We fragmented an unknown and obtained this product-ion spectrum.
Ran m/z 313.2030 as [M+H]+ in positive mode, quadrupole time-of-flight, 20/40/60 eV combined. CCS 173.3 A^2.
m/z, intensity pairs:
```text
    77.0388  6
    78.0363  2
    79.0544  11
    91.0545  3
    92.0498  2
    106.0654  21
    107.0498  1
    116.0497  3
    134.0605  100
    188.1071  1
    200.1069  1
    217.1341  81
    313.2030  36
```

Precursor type [M+H]+; M(neutral) = 313.2030 - 1.0073 = 312.1957 Da.
The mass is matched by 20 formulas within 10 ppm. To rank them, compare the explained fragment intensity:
C18H24N4O +2.3 ppm, 98%
C10H26ClFN8 +1.4 ppm, 79%
C15H25FN4O2 -1.4 ppm, 62%
C16H29N2O2P -3.0 ppm, 62%
Taking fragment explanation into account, C18H24N4O ranks highest (+2.3 ppm; RDBE 9).
Interpreting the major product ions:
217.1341 C13H17N2O+, loss of C5H8N2
134.0605 C8H8NO+, loss of C10H17N3
116.0497 C8H6N+, loss of C10H19N3O
106.0654 C7H8N+, loss of C11H17N3O
79.0544 C6H7+, loss of C12H18N4O
77.0388 C6H5+, loss of C12H20N4O; phenyl
Pieces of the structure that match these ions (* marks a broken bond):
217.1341 *CC1CCCN1Cc1cccc(C(N)=O)c1
134.0605 *Cc1cccc(C(N)=O)c1
79.0544 *c1cccc(*)c1
77.0388 *c1cccc(*)c1
Formula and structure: C18H24N4O; Cc1cc(C)n(CC2CCCN2Cc2cccc(C(N)=O)c2)n1
